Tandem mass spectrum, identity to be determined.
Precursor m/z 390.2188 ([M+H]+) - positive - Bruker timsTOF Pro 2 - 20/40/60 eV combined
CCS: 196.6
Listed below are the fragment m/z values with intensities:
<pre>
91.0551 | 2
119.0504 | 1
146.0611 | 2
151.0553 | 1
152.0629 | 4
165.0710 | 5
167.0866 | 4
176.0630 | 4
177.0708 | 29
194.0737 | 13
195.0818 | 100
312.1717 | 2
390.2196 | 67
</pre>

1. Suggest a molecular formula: C24H27N3O2
2. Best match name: 2-{5-[1-(2-benzylbenzoyl)piperidin-4-yl]-1H-pyrazol-1-yl}ethan-1-ol
3. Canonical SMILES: O=C(c1ccccc1Cc1ccccc1)N1CCC(c2ccnn2CCO)CC1
